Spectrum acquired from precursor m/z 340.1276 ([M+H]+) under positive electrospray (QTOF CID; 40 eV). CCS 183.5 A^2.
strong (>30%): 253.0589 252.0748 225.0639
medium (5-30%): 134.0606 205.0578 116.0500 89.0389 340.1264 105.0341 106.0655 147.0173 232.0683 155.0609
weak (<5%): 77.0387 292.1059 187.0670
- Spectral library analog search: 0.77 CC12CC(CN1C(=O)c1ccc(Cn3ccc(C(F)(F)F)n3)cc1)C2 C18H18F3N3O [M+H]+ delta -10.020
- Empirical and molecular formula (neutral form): C16H16F3N3O2
- From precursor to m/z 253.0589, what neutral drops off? C4H9NO
- Suggested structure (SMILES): c1(C(F)(F)F)ccn(Cc2ccc(C(=O)NC3(C)COC3)cc2)n1
- Known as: N-(3-methyloxetan-3-yl)-4-{[3-(trifluoromethyl)-1H-pyrazol-1-yl]methyl}benzamide
